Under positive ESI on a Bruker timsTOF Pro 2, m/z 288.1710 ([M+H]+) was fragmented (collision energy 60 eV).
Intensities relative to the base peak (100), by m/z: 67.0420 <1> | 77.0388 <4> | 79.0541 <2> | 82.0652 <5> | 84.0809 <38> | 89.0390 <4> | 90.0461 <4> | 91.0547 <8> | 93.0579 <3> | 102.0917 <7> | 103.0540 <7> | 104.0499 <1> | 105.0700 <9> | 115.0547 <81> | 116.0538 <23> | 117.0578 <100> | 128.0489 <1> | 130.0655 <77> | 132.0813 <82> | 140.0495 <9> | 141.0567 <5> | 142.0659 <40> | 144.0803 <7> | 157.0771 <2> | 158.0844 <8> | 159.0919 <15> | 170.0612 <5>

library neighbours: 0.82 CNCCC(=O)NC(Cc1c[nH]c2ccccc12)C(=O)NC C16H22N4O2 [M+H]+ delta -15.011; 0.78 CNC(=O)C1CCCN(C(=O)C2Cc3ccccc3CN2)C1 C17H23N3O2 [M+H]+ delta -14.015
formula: C16H21N3O2
precursor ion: C16H22N3O2+
fragments: 142.0659 C10H8N+, 132.0813 C9H10N+, 130.0655 C9H8N+, 117.0578 C8H7N+, 115.0547 C9H7+
rdbe: 8
groups: amide, alcohol, primary amine, benzene ring, indole, piperidine
smiles: NC(Cc1c[nH]c2ccccc12)C(=O)N1CCCC(O)C1
name: (2R)-2-amino-1-(3-hydroxypiperidin-1-yl)-3-(1H-indol-3-yl)propan-1-one
